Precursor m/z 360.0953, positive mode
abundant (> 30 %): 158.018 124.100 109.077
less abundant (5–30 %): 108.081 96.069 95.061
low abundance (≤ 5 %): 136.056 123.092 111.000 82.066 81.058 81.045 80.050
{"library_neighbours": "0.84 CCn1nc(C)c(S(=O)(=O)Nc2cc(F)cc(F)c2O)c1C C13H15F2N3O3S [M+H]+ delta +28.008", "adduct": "[M+H]+", "candidate_formulas": "C15H19ClFN3O2S (+2.7 ppm), C17H17ClF3NO2 (-5.5 ppm), C12H17ClF3N3O4 (+5.7 ppm); 106 CHNOPSFCl formulas within 10 ppm", "formula": "C15H19ClFN3O2S", "groups": "aniline nitrogen, sulfonamide, benzene ring, pyrazole, aryl fluoride, aryl chloride", "smiles": "CCN(c1ccc(Cl)cc1F)S(=O)(=O)c1c(C)nn(CC)c1C", "name": "N-(4-chloro-2-fluorophenyl)-N,1-diethyl-3,5-dimethyl-1H-pyrazole-4-sulfonamide", "instrument": "Bruker timsTOF Pro 2", "collision_energy": "60 eV", "ccs": "176.0"}
